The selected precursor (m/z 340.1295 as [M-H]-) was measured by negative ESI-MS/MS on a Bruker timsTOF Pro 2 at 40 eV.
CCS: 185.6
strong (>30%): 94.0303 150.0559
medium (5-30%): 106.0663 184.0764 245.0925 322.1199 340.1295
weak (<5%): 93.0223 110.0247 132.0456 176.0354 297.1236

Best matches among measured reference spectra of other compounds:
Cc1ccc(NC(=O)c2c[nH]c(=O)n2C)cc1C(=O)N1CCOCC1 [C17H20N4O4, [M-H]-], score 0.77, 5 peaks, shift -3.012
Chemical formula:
C18H19N3O4
Fragment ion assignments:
322.1199 C18H16N3O3-, 245.0925 C13H13N2O3-, 184.0764 C12H10NO-, 106.0663 C7H8N-, 94.0303 C5H4NO-
Best-matching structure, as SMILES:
Cc1c(NC(=O)c2ccc(O)nc2)cccc1C(=O)N1CCOCC1
Name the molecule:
6-hydroxy-N-[2-methyl-3-(morpholine-4-carbonyl)phenyl]pyridine-3-carboxamide
